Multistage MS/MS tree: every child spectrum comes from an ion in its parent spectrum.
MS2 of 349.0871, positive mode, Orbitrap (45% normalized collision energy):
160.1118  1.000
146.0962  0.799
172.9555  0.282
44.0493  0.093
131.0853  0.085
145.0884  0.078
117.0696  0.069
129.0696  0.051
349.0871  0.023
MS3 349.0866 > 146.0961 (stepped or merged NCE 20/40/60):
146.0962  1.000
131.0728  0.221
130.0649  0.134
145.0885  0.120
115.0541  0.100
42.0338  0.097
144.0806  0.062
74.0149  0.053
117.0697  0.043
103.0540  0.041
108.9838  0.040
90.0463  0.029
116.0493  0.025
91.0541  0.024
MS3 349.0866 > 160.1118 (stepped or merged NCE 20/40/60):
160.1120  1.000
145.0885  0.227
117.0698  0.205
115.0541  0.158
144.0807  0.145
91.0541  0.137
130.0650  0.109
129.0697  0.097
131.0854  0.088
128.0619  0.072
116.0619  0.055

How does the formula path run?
C18H19Cl2N2O+ -(C8H7Cl2NO)-> C10H12N+
C18H19Cl2N2O+ -(C7H5Cl2NO)-> C11H14N+
Adduct	[M+H]+
Formula	C18H18Cl2N2O
Name	BPR1M97
Smiles	C1CN(C)C(CNC(=O)c2ccc(Cl)c(Cl)c2)c2ccccc21
